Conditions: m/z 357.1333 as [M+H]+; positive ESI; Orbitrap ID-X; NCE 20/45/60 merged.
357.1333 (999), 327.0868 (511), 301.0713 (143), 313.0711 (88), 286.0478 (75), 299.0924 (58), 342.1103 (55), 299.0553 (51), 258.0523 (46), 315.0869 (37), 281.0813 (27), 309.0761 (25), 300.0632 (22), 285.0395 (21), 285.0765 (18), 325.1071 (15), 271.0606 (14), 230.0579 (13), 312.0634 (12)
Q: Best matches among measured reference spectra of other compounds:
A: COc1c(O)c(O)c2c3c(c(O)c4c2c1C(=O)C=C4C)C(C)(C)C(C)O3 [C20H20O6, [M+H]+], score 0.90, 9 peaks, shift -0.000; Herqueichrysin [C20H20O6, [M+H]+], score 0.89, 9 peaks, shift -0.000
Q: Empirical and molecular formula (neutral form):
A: C20H20O6
Q: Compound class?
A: Benzenoids > Phenalenes > Phenalenones
Q: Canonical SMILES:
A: COC1=C(O)c2c(O)c3c(c4c(C)cc(O)c(c24)C1=O)OC(C)C3(C)C
Q: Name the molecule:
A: (+/-)-Deoxyherqueinone
